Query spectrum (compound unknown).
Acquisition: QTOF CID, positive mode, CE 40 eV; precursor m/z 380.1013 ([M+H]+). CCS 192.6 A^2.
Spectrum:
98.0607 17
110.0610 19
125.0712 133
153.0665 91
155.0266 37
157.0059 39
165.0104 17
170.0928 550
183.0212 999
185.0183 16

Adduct [M+H]+ -> M = 380.1013 - 1.0073 = 379.0940 Da
Taking C17H18ClN3O5 from the 136 candidates at 10 ppm (+1.4 ppm error, RDBE 10).
Annotated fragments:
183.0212 C9H8ClO2+, loss of C8H11N3O3
170.0928 C7H12N3O2+, loss of C10H7ClO3
157.0059 C7H6ClO2+, loss of C10H13N3O3
153.0665 C7H9N2O2+, loss of C10H10ClNO3
125.0712 C6H9N2O+, loss of C11H10ClNO4
Explained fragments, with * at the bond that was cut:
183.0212 *Cc1cc(Cl)c2c(c1)OCCO2
170.0928 *N1CCC2(CC1)NC(=O)NC2=O
153.0665 *CCC1(CC*)NC(=O)NC1=O
Formula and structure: C17H18ClN3O5; O=C1NC(=O)C2(CCN(C(=O)Cc3cc(Cl)c4c(c3)OCCO4)CC2)N1
